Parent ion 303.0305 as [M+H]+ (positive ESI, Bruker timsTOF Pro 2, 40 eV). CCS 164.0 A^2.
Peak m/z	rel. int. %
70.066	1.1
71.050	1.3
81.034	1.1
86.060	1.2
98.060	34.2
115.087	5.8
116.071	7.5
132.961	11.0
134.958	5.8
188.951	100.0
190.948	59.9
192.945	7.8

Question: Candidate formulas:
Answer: C12H12Cl2N2O3 (+2.4 ppm), C13H7ClN4O3 (+8.5 ppm), C12H11FO6S (-9.3 ppm); 74 CHNOPSFCl formulas within 10 ppm
Question: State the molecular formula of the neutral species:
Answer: C12H12Cl2N2O3
Question: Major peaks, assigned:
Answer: 188.951 C7H3Cl2O2+; 132.961 C5H3Cl2+; 115.087 C5H11N2O+; 98.060 C5H8NO+
Question: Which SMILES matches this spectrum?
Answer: NC(=O)CC1CN(C(=O)c2c(O)cc(Cl)cc2Cl)C1
